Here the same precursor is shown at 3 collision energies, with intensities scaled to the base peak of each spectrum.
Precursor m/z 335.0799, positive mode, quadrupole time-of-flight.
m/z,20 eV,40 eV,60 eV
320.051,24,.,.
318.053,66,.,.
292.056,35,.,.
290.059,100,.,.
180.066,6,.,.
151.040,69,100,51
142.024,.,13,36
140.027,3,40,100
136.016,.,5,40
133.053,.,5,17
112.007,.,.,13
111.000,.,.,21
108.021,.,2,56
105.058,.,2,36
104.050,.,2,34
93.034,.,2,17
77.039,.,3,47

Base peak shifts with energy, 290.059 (C15H13ClNO3+) first, then 140.027 (C7H7ClN+) at the top of the ramp.
Adduct: [M+H]+
Fragments: 318.053 C16H13ClNO4+, 290.059 C15H13ClNO3+, 151.040 C8H7O3+, 140.027 C7H7ClN+, 112.007 C6H5Cl+, 111.000 C6H4Cl+, 105.058 C7H7N+, 104.050 C7H6N+
Formula: C16H15ClN2O4
Smiles: COc1cccc(C(N)=O)c1OCC(=O)Nc1cccc(Cl)c1
